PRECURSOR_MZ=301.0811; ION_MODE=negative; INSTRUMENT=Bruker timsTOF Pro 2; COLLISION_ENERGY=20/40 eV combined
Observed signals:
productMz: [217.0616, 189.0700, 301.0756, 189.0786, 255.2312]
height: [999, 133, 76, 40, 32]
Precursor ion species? [M-H]-. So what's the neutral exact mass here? 302.0878. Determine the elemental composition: C13H13F3N2O3. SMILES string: O=C(CC(F)(F)F)NCc1ccc(N2CCOC2=O)cc1.
